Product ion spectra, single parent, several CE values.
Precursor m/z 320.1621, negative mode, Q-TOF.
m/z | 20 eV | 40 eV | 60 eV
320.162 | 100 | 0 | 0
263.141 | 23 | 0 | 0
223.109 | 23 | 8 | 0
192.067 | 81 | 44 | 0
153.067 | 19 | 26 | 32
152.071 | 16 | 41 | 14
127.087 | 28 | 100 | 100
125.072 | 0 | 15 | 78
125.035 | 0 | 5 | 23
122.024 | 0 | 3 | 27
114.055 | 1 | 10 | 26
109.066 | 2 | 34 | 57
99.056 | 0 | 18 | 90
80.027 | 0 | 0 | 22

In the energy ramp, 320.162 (C16H22N3O4-) starts as the base peak and 127.087 (C6H11N2O-) ends as it.
- By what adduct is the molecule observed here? [M-H]-
- Annotated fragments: 263.141 C14H19N2O3-, 223.109 C11H15N2O3-, 192.067 C10H10NO3-, 153.067 C7H9N2O2-, 152.071 C8H10NO2-, 127.087 C6H11N2O-, 125.072 C6H9N2O-, 125.035 C5H5N2O2-
- Based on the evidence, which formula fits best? C16H23N3O4
- Proposed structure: CCCc1occc1C(=O)NCC(=O)N1CCCC1C(=O)NC
- Identify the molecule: N-methyl-1-{2-[(2-propylfuran-3-yl)formamido]acetyl}pyrrolidine-2-carboxamide
